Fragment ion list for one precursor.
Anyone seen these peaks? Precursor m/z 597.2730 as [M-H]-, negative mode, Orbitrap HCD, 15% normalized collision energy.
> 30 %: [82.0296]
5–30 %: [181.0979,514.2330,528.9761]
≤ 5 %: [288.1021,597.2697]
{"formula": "C31H39FN4O7", "name": "Rupintrivir", "smiles": "CCOC(=O)C=CC(CC1CCNC1=O)NC(=O)C(CC(=O)C(NC(=O)c1cc(C)on1)C(C)C)Cc1ccc(F)cc1"}
